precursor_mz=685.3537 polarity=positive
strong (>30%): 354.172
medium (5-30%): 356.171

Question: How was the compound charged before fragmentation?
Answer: [2M+Na]+
Question: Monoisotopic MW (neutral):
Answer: 331.1817
Question: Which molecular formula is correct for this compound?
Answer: C16H29NO4S
Question: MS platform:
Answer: Bruker timsTOF Pro 2
Question: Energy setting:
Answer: 40 eV
Question: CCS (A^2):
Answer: 261.8
